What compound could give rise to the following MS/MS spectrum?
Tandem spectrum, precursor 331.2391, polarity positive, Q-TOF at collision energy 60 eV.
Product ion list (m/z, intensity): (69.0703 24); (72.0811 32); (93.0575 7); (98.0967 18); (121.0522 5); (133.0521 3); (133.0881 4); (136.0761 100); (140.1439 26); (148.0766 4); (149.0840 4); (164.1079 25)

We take [M+H]+, so the intact neutral weighs 331.2391 - 1.0073 = 330.2318 Da.
Even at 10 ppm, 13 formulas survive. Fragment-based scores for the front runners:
C13H30N8S +1.2 ppm, 95%
C20H30N2O2 +3.3 ppm, 100%
C15H31ClN6 +5.9 ppm, 97%
C13H27FN8O +8.0 ppm, 98%
The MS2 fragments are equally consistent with C20H30N2O2 and with C13H27FN8O; C20H30N2O2 is the formula (+3.3 ppm, RDBE 7).
Candidate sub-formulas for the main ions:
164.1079 C10H14NO+, loss of C10H17NO
140.1439 C9H18N+, loss of C11H13NO2
136.0761 C8H10NO+, loss of C12H21NO
72.0811 C4H10N+, loss of C16H21NO2
69.0703 C5H9+, loss of C15H22N2O2
Cleavage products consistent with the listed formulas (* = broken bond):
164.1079 *N1CCCc2cc(OC)ccc21
140.1439 *CN(C(C)C)C1CCCC1
72.0811 *CN(*)C(C)C
69.0703 *C1CCCC1
The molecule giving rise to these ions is CC(C)N(CC(=O)N1CCCc2cc(OC)ccc21)C1CCCC1 (C20H30N2O2).
